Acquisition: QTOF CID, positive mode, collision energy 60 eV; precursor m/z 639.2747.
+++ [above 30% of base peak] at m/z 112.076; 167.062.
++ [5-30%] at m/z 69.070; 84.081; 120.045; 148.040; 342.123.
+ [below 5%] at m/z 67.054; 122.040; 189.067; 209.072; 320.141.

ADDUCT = [2M+H]+
NEUTRAL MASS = 319.1332
FORMULA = C16H18FN3O3
FRAGMENTS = 209.072 C10H10FN2O2+, 148.040 C8H6NO2+, 120.045 C7H6NO+, 112.076 C6H10NO+, 84.081 C5H10N+, 69.070 C5H9+, 67.054 C5H7+
SMILES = O=C1CCCCC(Cc2nc(COc3ccccc3F)no2)N1
